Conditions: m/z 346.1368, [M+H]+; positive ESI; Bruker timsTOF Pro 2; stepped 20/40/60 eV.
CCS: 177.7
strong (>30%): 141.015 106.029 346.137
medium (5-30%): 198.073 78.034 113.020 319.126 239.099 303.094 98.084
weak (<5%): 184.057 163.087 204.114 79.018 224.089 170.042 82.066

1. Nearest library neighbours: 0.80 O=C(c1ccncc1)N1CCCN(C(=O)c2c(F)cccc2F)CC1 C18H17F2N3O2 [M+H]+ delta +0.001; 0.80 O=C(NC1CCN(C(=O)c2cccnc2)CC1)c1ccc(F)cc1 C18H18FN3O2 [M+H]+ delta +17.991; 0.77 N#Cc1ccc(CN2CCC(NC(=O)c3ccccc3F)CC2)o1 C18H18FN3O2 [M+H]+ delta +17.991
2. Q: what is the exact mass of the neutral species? 345.1289
3. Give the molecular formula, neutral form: C18H17F2N3O2
4. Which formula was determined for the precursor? C18H18F2N3O2+
5. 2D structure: N#Cc1ccc(CN2CCCN(C(=O)c3ccc(F)cc3F)CC2)o1
